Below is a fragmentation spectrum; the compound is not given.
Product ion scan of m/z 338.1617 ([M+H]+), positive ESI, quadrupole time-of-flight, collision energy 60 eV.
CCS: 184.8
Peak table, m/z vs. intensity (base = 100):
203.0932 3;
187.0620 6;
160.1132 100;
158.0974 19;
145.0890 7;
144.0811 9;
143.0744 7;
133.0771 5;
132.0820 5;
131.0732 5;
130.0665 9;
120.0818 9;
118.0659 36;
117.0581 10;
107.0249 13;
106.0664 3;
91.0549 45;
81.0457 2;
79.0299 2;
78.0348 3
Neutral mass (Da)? 337.1539
m/z 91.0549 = C7H7+
What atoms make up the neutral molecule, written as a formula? C18H19N5O2
Ring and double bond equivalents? 12
Structure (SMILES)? C1(=O)C(Nc2ncnc3onc(C)c23)CCCN1c1ccc(C)cc1
